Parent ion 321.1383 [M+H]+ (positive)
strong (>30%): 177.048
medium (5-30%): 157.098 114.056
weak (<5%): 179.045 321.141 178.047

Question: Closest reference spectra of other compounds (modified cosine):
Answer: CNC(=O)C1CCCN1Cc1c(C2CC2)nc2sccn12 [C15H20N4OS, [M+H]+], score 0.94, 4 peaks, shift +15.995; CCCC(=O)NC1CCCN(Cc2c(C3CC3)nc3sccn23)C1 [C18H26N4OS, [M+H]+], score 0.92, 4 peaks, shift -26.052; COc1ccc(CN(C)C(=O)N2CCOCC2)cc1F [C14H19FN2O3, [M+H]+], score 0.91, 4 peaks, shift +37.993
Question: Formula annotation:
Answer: C15H20N4O2S
Question: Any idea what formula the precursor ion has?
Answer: C15H21N4O2S+
Question: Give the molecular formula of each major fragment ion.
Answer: 177.048 C9H9N2S+; 157.098 C7H13N2O2+; 114.056 C5H8NO2+
Question: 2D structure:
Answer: CN(CCN1CCOC1=O)Cc1c(C2CC2)nc2sccn12
Question: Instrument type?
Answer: Bruker timsTOF Pro 2
Question: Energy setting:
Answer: 20 eV
Question: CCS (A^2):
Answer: 166.9
